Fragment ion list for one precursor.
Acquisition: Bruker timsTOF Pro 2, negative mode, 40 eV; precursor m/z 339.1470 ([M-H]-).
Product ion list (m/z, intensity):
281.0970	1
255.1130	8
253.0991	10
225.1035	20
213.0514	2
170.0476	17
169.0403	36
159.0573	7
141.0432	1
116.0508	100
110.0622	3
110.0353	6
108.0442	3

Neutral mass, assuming [M-H]-: 339.1470 + 1.0073 = 340.1543 Da.
formula_candidates=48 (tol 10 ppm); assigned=C18H20N4O3; error=+2.2 ppm; rdbe=11
Observed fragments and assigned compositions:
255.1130 C15H15N2O2-, loss of C3H4N2O
253.0991 C15H13N2O2-, loss of C3H6N2O
225.1035 C14H13N2O-, loss of C4H6N2O2
170.0476 C10H6N2O-, loss of C8H13N2O2
169.0403 C10H5N2O-, loss of C8H14N2O2
159.0573 C9H7N2O-, loss of C9H12N2O2
116.0508 C8H6N-, loss of C10H13N3O3
110.0353 C4H4N3O-, loss of C14H15NO2
Cleavage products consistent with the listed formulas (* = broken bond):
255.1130 *C(NC(=O)c1ccc(C#N)cc1C)C1CCOCC1
170.0476 *C(*)NC(=O)c1ccc(C#N)cc1C
169.0403 *C(*)NC(=O)c1ccc(C#N)cc1C
159.0573 *NC(=O)c1ccc(C#N)cc1C
The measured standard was 4-cyano-2-methyl-N-[(3-methyl-1,2,4-oxadiazol-5-yl)(oxan-4-yl)methyl]benzamide (C18H20N4O3), SMILES Cc1noc(C(NC(=O)c2ccc(C#N)cc2C)C2CCOCC2)n1.
Alternative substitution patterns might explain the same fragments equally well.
